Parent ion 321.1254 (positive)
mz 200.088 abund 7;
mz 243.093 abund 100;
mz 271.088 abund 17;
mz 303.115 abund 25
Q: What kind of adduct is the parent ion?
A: [M+H]+
Q: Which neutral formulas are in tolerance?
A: C9H14F6N6 (-0.9 ppm), C10H21N6O2PS (-1.0 ppm), C19H16F4 (-2.2 ppm), C16H17FN2O4 (+2.8 ppm), C15H22ClFO4 (-2.9 ppm); 29 CHNOPSFCl formulas within 5 ppm
Q: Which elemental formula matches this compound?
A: C16H17FN2O4
Q: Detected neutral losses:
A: H2O (water) to 303.115
Q: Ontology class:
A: Halobenzenes
Q: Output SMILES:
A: c1(=O)[nH][nH]c2c1C(c1cccc(F)c1)C(C(=O)OC)C(C)(O)C2
Q: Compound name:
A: methyl 4-(3-fluorophenyl)-3,6-dihydroxy-6-methyl-4,5,6,7-tetrahydro-1H-indazole-5-carboxylate
Q: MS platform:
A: Orbitrap ID-X
Q: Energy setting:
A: NCE 30
